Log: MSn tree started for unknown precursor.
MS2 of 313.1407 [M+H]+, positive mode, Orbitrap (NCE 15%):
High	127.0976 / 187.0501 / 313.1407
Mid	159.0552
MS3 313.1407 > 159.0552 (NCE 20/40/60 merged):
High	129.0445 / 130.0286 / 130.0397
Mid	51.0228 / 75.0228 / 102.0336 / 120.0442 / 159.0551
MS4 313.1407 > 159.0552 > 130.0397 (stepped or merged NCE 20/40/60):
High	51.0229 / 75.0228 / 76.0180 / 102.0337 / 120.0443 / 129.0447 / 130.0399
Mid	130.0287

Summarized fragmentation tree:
C15H17N6O2+ -(C6H10N4O)-> C9H7N2O+
FORMULA	C15H16N6O2
SMILES	CC(C)c1nc(NC(=O)Cn2cnc3ccccc3c2=O)n[nH]1
